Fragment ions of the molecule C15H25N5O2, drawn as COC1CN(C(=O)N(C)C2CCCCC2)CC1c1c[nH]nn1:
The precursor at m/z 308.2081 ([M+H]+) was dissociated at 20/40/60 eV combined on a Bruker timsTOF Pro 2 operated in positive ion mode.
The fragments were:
(140.1076 100) (308.2089 83) (195.0887 73) (83.0860 67) (226.1302 65) (169.1093 42) (92.0498 13) (114.1282 12) (96.0555 10) (80.0503 8) (117.0455 6) (100.0401 4) (82.0657 4) (137.0819 3) (152.0817 3) (94.0666 3) (81.0706 3) (280.2031 2) (170.1076 2) (251.1869 2)
